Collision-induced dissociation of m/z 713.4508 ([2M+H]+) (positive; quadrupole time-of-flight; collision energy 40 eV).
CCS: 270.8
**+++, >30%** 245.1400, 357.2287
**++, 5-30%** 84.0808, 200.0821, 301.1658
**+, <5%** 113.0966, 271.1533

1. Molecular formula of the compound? C20H28N4O2
2. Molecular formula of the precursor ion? C40H57N8O4+
3. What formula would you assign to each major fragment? 357.2287 C20H29N4O2+, 301.1658 C16H21N4O2+, 245.1400 C13H17N4O+, 200.0821 C11H10N3O+, 113.0966 C7H13O+, 84.0808 C5H10N+
4. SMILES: CCN(C(=O)c1cccc(Nc2cnn(C)c2)c1)C1CCOC(C)(C)C1
5. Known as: N-(2,2-dimethyloxan-4-yl)-N-ethyl-3-[(1-methyl-1H-pyrazol-4-yl)amino]benzamide
